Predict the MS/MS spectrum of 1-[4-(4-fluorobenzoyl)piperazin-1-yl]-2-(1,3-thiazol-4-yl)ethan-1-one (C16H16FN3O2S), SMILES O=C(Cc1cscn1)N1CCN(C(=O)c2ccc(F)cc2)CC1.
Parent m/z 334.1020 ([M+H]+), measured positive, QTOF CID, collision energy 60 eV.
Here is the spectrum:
peak_mz, Abund, ion
149.072, 0.02, 
134.048, 0.05, C7H6N2O+
123.025, 0.83, C7H4FO+
106.053, 0.04, C6H6N2+
98.006, 0.31, C4H4NS+
95.030, 1.00, C6H4F+
75.023, 0.10, C6H3+
74.015, 0.06, 
70.995, 0.10, 
Ion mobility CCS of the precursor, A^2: 169.9
